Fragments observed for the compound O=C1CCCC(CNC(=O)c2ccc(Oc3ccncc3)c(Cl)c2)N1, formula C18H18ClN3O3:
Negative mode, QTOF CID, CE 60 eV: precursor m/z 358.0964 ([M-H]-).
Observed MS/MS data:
1) 94.030|999 <C5H4NO->
2) 150.011|149 <C8H5ClN->
3) 168.044|56
4) 177.011|50 <C10H6ClO->
5) 204.023|35 <C11H7ClNO->
CCS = 194.3
